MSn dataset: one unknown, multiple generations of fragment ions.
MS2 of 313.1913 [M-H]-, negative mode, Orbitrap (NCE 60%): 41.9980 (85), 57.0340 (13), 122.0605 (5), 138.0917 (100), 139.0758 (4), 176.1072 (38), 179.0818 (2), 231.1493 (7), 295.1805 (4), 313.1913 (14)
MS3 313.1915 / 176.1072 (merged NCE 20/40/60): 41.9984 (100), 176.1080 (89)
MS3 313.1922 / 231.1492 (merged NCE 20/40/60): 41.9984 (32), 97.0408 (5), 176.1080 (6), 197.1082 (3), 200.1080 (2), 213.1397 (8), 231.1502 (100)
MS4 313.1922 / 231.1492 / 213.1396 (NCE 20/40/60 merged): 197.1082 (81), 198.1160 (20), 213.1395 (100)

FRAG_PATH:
C19H25N2O2-, minus C8H11NO gives C11H14NO-
C19H25N2O2-, minus C5H6O gives C14H19N2O-, minus H2O gives C14H17N2-
1. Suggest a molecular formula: C19H26N2O2
2. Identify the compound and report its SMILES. CC1(C)CC(=O)C=C(NNC(=O)c2ccc(C(C)(C)C)cc2)C1
